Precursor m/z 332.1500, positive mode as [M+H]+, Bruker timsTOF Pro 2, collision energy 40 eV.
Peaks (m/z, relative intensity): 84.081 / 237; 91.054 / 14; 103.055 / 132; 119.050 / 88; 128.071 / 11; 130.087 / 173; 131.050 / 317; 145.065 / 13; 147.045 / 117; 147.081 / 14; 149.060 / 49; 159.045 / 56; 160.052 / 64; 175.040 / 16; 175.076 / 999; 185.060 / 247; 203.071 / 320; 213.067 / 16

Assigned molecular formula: C18H21NO5
Contained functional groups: carboxylic acid, amide, benzene ring, piperidine
What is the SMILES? O=C(O)C1CCCCN1C(=O)C1CC1c1ccc2c(c1)OCCO2
What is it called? 1-[2-(2,3-dihydro-1,4-benzodioxin-6-yl)cyclopropanecarbonyl]piperidine-2-carboxylic acid
